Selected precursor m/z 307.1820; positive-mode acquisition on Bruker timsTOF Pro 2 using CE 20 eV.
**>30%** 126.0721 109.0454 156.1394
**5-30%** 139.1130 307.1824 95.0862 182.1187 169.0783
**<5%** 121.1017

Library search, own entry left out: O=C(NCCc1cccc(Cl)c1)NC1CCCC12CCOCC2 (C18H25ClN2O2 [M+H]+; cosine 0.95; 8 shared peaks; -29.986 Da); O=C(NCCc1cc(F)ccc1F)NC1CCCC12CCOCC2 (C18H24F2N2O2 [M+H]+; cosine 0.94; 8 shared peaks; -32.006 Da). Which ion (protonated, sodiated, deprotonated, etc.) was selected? [M+H]+. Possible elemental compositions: C17H23FN2O2 (+1.2 ppm), C15H28FO3P (-4.2 ppm), C20H22N2O (+4.9 ppm), C10H20F2N8O (+6.2 ppm); 18 CHNOPSFCl formulas within 10 ppm. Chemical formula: C17H23FN2O2. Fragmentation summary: 156.1394 C9H18NO+, 126.0721 C7H9FN+, 109.0454 C7H6F+. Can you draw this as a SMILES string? O=C(NCc1ccccc1F)NC1CCCC12CCOCC2.
